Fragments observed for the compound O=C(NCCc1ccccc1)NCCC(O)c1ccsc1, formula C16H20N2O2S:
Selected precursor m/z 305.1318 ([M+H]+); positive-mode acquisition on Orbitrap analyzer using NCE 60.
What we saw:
44.979 ; intensité 14
79.054 ; intensité 16
96.008 ; intensité 2
97.011 ; intensité 4
105.070 ; intensité 3
123.027 ; intensité 100
